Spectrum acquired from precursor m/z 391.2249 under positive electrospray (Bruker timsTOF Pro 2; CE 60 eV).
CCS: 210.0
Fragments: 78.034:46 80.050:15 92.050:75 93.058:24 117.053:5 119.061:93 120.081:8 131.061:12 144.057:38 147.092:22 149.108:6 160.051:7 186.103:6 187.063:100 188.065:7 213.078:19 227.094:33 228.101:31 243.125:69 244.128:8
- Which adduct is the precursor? [M+H]+
- Monoisotopic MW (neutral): 390.2168
- Deduce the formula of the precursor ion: C22H27N6O+
- Major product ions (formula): 243.125 C13H15N4O+, 187.063 C9H7N4O+, 119.061 C7H7N2+, 92.050 C6H6N+, 78.034 C5H4N+
- Formula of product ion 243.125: C13H15N4O+
- Neutral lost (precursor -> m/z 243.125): C9H12N2
- What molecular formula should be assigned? C22H26N6O
- Ring/double-bond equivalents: 13
- Functional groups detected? urea; pyridine; pyrazole
- Elucidated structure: c1cccnc1-n1nc(C(C)(C)C)cc1NC(=O)N(Cc1ccncc1)C1CC1
